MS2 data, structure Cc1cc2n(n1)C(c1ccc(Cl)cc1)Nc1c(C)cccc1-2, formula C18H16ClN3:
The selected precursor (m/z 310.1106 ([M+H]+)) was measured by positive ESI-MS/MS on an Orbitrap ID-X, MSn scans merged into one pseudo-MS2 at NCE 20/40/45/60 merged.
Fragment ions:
Mz 310.1103 Int 100, Mz 210.0198 Int 6, Mz 198.1025 Int 65, Mz 185.0947 Int 11, Mz 184.0869 Int 18, Mz 183.0791 Int 10, Mz 171.0917 Int 15, Mz 155.0603 Int 4, Mz 154.0651 Int 9, Mz 130.0651 Int 4, Mz 125.0152 Int 26, Mz 89.0385 Int 7
